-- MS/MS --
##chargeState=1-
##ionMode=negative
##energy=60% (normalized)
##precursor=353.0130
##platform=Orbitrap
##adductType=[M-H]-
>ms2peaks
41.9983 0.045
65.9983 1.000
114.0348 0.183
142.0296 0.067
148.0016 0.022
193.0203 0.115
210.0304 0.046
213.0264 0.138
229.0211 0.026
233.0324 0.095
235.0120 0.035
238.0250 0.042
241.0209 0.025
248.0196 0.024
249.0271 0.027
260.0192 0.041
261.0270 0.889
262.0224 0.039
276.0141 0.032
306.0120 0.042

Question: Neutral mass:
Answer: 354.0212
Question: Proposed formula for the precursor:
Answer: C13H4F3N4O5-
Question: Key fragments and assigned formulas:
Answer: 306.0120 C13H3F3N3O3-; 262.0224 C12H3F3N3O-; 261.0270 C13H4F3N2O-; 238.0250 C12H4N3O3-; 235.0120 C11H2F3N2O-; 233.0324 C12H4F3N2-; 210.0304 C11H4N3O2-; 41.9983 CNO-
Question: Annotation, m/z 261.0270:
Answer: C13H4F3N2O-
Question: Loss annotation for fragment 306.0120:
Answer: HNO2
Question: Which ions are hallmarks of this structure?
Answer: 41.9983 = cyanate
Question: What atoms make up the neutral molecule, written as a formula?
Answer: C13H5F3N4O5
Question: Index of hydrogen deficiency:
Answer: 12
Question: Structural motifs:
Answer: nitrile; nitro; benzene ring; pyridine; trifluoromethyl
Question: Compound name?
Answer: SynuClean-D
Question: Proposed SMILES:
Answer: N#Cc1c(C(F)(F)F)c([N+](=O)[O-])c(-c2cccc([N+](=O)[O-])c2)[nH]c1=O
